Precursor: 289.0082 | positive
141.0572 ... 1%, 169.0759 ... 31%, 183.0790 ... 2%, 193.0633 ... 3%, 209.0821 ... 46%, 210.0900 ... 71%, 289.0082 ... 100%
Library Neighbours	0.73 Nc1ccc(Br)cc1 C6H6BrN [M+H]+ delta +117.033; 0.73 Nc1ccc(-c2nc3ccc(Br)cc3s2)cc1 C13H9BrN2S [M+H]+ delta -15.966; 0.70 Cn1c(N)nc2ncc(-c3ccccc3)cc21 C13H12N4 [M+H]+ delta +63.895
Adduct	[M+H]+
Formula	C12H9BrN4
Fragments	210.0900 C12H10N4+, 209.0821 C12H9N4+
Rdbe	10
Class	Organoheterocyclic compounds / Indoles and derivatives
Np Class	Alkaloids; Histidine alkaloids
Name	4-(5-bromo-1H-indol-3-yl)pyrimidin-2-amine
Smiles	Nc1nccc(-c2c[nH]c3ccc(Br)cc23)n1
Reported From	Aplidium meridianum
Instrument	Orbitrap ID-X
Collision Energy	stepped or merged NCE 20/45/60
